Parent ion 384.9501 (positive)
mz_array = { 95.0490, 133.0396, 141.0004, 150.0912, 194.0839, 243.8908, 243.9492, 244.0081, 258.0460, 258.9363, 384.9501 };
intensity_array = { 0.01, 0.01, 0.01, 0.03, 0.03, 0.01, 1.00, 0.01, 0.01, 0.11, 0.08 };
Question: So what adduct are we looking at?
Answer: [M+H]+
Question: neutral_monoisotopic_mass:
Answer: 383.9429
Question: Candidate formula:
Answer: C13H9IN2O2S
Question: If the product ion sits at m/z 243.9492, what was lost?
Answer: C6H5O2S
Question: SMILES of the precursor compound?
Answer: O=S(=O)(c1ccccc1)n1c(I)cc2cccnc21
Question: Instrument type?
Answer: Orbitrap ID-X
Question: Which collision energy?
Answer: NCE 30%
